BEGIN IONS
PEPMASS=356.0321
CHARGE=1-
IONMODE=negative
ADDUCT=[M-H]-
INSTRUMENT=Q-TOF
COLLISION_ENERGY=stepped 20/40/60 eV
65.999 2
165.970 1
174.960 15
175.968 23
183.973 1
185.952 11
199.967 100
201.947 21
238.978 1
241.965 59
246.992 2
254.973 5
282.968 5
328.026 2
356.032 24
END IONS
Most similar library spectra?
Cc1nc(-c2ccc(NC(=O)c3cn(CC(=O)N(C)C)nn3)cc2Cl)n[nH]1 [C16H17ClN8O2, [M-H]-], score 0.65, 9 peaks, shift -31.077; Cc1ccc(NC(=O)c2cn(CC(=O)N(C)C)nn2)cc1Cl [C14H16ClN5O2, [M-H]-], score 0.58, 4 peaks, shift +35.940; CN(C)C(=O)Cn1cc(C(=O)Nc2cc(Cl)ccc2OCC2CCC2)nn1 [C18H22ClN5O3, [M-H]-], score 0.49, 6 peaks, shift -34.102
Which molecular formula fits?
C13H13Cl2N5O3
Formula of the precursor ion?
C13H12Cl2N5O3-
Assigned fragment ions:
201.947 C7H2Cl2NO2-, 185.952 C7H2Cl2NO-, 175.968 C6H4Cl2NO-
Molecular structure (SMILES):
CN(C)C(=O)Cn1cc(C(=O)Nc2cc(Cl)cc(Cl)c2O)nn1
